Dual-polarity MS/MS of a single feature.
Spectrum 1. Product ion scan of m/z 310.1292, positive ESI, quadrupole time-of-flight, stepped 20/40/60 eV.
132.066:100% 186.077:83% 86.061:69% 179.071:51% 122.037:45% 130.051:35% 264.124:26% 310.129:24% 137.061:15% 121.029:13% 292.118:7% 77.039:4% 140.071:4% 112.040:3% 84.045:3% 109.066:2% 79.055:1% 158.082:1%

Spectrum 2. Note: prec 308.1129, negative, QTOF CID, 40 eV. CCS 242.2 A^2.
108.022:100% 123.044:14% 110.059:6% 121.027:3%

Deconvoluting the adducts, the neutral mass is 309.1219 from 310.1292 as [M+H]+; 309.1202 from 308.1129 as [M-H]-.
1. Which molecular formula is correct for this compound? C15H19NO6
2. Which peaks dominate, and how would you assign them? from the [M-H]- precursor, 123.044 C7H7O2-, 110.059 C6H8NO-, 108.022 C6H4O2-
3. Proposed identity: 4-[3-(2-methoxyphenoxy)propanoyl]morpholine-3-carboxylic acid
4. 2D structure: N1(C(=O)CCOc2ccccc2OC)CCOCC1C(=O)O
